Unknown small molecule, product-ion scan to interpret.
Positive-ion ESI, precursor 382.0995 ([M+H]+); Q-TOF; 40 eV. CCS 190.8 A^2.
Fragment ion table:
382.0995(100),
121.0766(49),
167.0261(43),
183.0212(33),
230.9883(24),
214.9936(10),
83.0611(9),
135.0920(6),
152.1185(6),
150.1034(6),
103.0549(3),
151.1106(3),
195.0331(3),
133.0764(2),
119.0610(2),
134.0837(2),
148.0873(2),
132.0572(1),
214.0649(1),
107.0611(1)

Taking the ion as [M+H]+, the neutral mass is 382.0995 - 1.0073 = 381.0922 Da.
My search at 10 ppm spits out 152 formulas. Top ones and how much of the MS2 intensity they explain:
C10H20ClN9OS2 +0.4 ppm, 100%
C12H17F2N5O5S +1.0 ppm, 100%
C11H15F3N7O3P -1.0 ppm, 100%
C15H19N5O3S2 -1.9 ppm, 100%
C17H20ClN3O3S +2.2 ppm, 99%
Tie-break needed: C17H20ClN3O3S = C15H19N5O3S2 on fragment coverage. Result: C17H20ClN3O3S (+2.2 ppm, RDBE 9).
Interpretation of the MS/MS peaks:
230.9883 C9H8ClO3S+, loss of C8H13N3
214.9936 C9H8ClO2S+, loss of C8H13N3O
167.0261 C9H8ClO+, loss of C8H13N3O2S
121.0766 C7H9N2+, loss of C10H12ClNO3S
83.0611 C4H7N2+, loss of C13H14ClNO3S
So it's CC1Cc2cc(S(=O)(=O)NCC3CCn4ccnc4C3)cc(Cl)c2O1, which fits C17H20ClN3O3S.
